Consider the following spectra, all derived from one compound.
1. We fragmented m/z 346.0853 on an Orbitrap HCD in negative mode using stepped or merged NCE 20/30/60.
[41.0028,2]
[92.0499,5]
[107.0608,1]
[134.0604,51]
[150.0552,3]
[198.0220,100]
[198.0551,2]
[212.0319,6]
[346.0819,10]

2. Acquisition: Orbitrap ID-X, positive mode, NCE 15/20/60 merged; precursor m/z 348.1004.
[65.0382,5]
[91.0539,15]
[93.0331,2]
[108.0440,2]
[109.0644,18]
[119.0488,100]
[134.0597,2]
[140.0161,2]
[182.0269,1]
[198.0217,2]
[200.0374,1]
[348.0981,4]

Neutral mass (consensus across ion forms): 347.0926 from 346.0853 as [M-H]-; 347.0931 from 348.1004 as [M+H]+
formula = C16H17N3O4S
fragments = from the [M+H]+ precursor, 119.0488 C8H7O+, 91.0539 C7H7+
smiles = CC(=O)Nc1ccc(S(=O)(=O)NNC(=O)c2cccc(C)c2)cc1
